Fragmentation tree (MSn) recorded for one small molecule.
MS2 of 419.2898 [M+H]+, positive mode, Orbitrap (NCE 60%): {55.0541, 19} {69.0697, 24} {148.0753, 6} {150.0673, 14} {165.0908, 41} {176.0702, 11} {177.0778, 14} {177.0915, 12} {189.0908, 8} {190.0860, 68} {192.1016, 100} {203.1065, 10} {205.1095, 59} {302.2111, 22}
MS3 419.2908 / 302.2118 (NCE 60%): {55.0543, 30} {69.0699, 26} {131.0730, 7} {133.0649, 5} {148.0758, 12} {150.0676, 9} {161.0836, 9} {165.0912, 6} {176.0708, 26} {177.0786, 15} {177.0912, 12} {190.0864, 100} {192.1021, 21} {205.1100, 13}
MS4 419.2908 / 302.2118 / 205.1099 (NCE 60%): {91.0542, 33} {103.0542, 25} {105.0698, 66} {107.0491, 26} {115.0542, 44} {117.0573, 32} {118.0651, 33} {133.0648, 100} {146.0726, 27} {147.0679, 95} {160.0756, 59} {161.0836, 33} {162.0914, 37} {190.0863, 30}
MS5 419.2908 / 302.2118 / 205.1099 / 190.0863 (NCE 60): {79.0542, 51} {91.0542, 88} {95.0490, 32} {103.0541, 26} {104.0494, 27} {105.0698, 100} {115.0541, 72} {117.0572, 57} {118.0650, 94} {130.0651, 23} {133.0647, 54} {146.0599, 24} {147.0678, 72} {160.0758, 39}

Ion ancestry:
C24H39N2O4+, minus C5H11NO2 gives C19H28NO2+, minus C7H13 gives C12H15NO2+, minus CH3 gives C11H12NO2+
1. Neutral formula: C24H38N2O4
2. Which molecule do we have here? Valbenazine
3. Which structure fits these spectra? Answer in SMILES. NC(C(=O)OC1CC2c3cc(OC)c(OC)cc3CCN2CC1CC(C)C)C(C)C
